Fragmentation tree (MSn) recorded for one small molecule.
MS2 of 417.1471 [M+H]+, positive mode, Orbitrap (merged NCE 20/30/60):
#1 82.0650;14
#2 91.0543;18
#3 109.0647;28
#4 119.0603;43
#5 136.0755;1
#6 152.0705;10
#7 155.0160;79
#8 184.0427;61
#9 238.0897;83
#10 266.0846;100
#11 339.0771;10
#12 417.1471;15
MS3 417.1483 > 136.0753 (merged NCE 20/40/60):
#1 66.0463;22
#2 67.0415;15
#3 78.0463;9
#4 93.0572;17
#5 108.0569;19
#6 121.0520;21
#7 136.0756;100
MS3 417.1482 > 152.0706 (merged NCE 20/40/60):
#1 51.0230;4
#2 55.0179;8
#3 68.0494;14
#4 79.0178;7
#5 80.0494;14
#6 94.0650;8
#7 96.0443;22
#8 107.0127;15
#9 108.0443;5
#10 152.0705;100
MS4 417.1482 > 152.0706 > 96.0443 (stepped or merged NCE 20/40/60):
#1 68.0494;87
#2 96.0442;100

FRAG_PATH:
C21H25N2O5S+ -(C13H15NO4S)-> C8H10NO+
C21H25N2O5S+ -(C13H15NO3S)-> C8H10NO2+ -(C3H4O)-> C5H6NO+
{"formula": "C21H24N2O5S", "smiles": "Cc1ccc(S(=O)(=O)N2CCC(C(=O)Nc3ccc4c(c3)OCCO4)CC2)cc1"}
